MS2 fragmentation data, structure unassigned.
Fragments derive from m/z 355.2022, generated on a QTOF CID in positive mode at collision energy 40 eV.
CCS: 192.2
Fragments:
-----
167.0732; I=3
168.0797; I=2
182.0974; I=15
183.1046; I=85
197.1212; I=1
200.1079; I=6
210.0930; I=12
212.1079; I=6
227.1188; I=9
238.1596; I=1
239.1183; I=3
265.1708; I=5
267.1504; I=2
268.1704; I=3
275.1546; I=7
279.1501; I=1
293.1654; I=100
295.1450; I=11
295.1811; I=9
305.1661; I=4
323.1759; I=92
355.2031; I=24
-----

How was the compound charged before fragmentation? [M+H]+. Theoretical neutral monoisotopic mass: 354.1943. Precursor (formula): C21H27N2O3+. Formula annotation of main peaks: 323.1759 C20H23N2O2+; 293.1654 C19H21N2O+; 210.0930 C14H12NO+; 183.1046 C13H13N+; 182.0974 C13H12N+. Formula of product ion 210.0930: C14H12NO+. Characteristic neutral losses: CH4O (methanol) to 323.1759. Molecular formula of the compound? C21H26N2O3. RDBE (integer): 10. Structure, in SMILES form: COC1(CNC(=O)c2cc(C3CC3)nc3ccc(C)cc23)CCOCC1.
